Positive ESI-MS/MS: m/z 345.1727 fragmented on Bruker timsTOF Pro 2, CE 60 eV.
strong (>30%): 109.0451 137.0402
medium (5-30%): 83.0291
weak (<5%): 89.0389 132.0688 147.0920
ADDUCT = [M+H]+
DIAGNOSTIC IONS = 109.0451 = fluorobenzyl
FORMULA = C18H21FN4O2
RDBE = 10
SMILES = Cc1cccc(C(=O)N2CC(C(N)=O)C(c3cnn(C)c3C)C2)c1F
NAME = (3R,4S)-4-(1,5-dimethyl-1H-pyrazol-4-yl)-1-(2-fluoro-3-methylbenzoyl)pyrrolidine-3-carboxamide
